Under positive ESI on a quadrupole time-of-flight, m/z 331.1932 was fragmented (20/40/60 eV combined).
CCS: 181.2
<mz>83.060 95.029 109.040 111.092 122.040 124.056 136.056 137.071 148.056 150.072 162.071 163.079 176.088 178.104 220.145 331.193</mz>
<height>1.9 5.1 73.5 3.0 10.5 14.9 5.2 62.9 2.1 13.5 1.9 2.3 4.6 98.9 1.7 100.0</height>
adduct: [M+H]+
formula: C18H23FN4O
smiles: CCn1nc(C)cc1C(=O)NC1CCN(c2cccc(F)c2)CC1
name: 1-ethyl-N-[1-(3-fluorophenyl)piperidin-4-yl]-3-methyl-1H-pyrazole-5-carboxamide
